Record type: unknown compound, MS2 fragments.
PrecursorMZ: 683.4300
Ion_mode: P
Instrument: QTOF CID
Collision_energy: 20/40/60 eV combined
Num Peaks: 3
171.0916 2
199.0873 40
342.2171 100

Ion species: [2M+H]+. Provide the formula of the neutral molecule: C20H27N3O2. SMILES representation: Cc1cc(C)n(-c2ccc(C(=O)NCC3CC(C)OC(C)C3)cc2)n1.
